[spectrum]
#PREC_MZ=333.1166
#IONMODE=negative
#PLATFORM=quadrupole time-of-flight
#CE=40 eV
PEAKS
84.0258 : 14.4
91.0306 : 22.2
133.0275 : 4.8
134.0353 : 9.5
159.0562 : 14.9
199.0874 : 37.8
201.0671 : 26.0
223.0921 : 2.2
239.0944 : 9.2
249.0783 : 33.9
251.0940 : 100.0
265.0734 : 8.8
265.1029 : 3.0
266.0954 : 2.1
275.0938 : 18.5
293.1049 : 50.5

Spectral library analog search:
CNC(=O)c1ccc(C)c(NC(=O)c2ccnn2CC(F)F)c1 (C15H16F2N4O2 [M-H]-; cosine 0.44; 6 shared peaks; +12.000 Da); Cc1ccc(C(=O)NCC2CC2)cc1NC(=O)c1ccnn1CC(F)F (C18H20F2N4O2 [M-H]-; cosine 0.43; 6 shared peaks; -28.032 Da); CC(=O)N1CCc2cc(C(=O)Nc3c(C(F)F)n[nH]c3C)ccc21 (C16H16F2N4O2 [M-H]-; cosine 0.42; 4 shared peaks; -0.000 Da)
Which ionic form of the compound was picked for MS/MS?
[M-H]-
Formula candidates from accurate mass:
C16H16F2N4O2 (-0.8 ppm), C15H23FO5S (-3.4 ppm), C8H23FN6O3S2 (-5.5 ppm), C13H20ClFN4O3 (+9.2 ppm); 67 CHNOPSFCl formulas within 10 ppm
What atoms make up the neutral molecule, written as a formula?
C16H16F2N4O2
Major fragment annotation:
293.1049 C16H13N4O2-; 275.0938 C16H11N4O-; 251.0940 C14H11N4O-; 249.0783 C14H9N4O-; 201.0671 C11H9N2O2-; 159.0562 C9H7N2O-; 134.0353 C6H4N3O-; 91.0306 C5H3N2-
Which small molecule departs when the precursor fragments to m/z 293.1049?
F2H2
Structural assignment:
O=C1CCCc2cc(NC(=O)c3ccnn3CC(F)F)ccc2N1
